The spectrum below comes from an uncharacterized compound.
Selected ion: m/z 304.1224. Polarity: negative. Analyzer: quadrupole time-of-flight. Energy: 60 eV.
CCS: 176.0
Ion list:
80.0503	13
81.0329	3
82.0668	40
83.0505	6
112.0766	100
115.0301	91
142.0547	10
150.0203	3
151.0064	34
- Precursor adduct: [M-H]-
- Elemental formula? C16H20ClN3O
- Functional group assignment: lactam, aniline nitrogen, nitrile, benzene ring, aryl chloride
- Connectivity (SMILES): N#Cc1ccc(NCCCN2CCCCCC2=O)cc1Cl
